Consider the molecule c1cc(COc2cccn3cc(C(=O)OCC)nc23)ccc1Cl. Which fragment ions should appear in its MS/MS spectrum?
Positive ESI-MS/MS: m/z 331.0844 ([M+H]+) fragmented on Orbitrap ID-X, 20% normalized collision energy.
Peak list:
331.0840, 100.0
303.0528, 21.0
295.1075, 15.3
269.0916, 13.2
206.0679, 17.7
125.0145, 68.4
